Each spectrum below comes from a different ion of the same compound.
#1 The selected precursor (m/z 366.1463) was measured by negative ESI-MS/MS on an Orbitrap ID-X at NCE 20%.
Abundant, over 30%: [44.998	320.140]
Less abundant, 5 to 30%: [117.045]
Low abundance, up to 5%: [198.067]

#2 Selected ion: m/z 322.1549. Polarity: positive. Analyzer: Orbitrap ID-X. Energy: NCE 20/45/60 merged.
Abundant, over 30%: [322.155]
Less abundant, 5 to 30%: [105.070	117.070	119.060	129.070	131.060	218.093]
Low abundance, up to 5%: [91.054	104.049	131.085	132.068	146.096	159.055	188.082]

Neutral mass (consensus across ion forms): 321.1481 from 366.1463 as [M+HCOO]-; 321.1476 from 322.1549 as [M+H]+
1. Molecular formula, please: C19H19N3O2
2. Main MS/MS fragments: from the [M+HCOO]- precursor, 320.140 C19H18N3O2-, 198.067 C11H8N3O-, 117.045 C7H5N2-
3. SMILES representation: O=C(Cn1cnc2ccccc21)NCC1Cc2ccccc2CO1
